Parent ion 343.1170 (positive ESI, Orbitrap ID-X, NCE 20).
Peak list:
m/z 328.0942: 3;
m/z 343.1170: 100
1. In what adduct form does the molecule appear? [M+H]+
2. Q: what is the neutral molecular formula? C19H18O6
3. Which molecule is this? Tetramethylkaempferol
4. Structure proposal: c1cc(-c2oc3cc(OC)cc(OC)c3c(=O)c2OC)ccc1OC
